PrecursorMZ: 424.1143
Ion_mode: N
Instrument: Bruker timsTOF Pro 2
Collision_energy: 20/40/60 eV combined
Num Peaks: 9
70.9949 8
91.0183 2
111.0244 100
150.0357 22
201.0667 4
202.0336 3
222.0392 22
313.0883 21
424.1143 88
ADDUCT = [M-H]-
FORMULA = C22H20FN3O3S
PRECURSOR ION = C22H19FN3O3S-
FRAGMENTS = 222.0392 C11H9FNOS-; 202.0336 C11H8NOS-; 201.0667 C11H9N2O2-
NAME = 2-[(4-fluorophenoxy)methyl]-4-methyl-N-[2-(2-oxopyrrolidin-1-yl)phenyl]-1,3-thiazole-5-carboxamide
SMILES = Cc1nc(COc2ccc(F)cc2)sc1C(=O)Nc1ccccc1N1CCCC1=O
